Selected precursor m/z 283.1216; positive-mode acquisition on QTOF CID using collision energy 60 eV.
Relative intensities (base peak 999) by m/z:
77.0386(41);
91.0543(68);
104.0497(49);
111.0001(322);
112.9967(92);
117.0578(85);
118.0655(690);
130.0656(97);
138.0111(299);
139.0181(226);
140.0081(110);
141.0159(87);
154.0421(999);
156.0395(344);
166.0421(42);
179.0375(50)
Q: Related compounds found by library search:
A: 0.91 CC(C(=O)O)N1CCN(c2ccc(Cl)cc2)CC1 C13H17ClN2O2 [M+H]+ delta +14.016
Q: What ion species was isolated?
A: [M+H]+
Q: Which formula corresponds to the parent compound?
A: C14H19ClN2O2
Q: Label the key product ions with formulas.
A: 154.0421 C8H9ClN+, 118.0655 C8H8N+, 111.0001 C6H4Cl+
Q: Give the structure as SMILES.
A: c1(Cl)ccc(N2CCN(C(CC)C(=O)O)CC2)cc1
Q: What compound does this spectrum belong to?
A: 2-[4-(4-chlorophenyl)piperazin-1-yl]butanoic acid
